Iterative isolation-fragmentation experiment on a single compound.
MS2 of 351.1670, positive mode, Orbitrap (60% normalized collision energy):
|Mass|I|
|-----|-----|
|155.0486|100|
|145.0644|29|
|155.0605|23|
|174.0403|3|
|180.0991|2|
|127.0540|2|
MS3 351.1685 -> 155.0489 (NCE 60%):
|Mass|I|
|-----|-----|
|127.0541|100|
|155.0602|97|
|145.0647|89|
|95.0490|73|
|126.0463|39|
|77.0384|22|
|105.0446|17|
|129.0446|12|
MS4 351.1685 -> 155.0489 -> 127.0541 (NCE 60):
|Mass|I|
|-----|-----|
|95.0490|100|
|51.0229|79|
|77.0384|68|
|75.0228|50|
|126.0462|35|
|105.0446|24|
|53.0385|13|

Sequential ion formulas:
C19H22F3N2O+ -(C8H15F3N2)-> C11H7O+ -(CO)-> C10H7+
{"adduct": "[M+H]+", "formula": "C19H21F3N2O", "smiles": "O=C(NCC1CCN(CC(F)(F)F)CC1)c1cccc2ccccc12"}
